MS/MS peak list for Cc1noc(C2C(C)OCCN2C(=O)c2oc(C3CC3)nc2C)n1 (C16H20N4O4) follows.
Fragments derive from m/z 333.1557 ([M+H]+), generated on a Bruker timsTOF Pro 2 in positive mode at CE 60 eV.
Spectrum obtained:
strong (>30%): 94.066
medium (5-30%): 83.024 122.061 98.061
weak (<5%): 80.050 68.050 150.055 84.045 78.034 149.072 100.076 93.057
